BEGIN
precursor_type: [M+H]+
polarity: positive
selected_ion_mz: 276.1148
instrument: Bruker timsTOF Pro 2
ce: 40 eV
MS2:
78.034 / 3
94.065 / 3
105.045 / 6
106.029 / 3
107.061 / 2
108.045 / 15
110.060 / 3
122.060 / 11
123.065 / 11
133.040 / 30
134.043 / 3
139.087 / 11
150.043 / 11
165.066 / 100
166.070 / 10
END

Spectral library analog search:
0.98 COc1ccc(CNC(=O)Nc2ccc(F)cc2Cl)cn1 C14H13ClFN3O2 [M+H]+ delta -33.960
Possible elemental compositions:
C14H14FN3O2 (+1.9 ppm), C17H13N3O (+6.0 ppm), C8H16F3N3O4 (-6.4 ppm); 23 CHNOPSFCl formulas within 10 ppm
Which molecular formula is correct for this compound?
C14H14FN3O2
Major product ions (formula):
165.066 C8H9N2O2+, 150.043 C7H6N2O2+, 139.087 C7H11N2O+, 133.040 C7H5N2O+, 122.060 C7H8NO+, 110.060 C6H8NO+, 108.045 C6H6NO+, 105.045 C6H5N2+
What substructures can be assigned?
methoxy; urea; benzene ring; pyridine; aryl fluoride
Annotated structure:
COc1ccc(CNC(=O)Nc2ccccc2F)cn1
